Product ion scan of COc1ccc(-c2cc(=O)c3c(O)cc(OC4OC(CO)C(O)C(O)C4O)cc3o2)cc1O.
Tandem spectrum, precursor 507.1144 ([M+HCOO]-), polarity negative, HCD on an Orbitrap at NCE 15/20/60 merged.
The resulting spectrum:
strong (>30%): 284.032 [C15H8O6-] 299.056 [C16H11O6-]
medium (5-30%): 461.110 [C22H21O11-]
weak (<5%): 283.025 [C15H7O6-]
